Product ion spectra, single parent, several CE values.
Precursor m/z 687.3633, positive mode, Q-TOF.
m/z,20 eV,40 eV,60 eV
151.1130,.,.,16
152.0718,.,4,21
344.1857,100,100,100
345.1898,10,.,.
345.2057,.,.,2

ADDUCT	[2M+H]+
FORMULA	C20H25NO4
SMILES	C12CC3CC(O)(C1)CC(CC(=O)Nc1cccc4c1OCCO4)(C2)C3
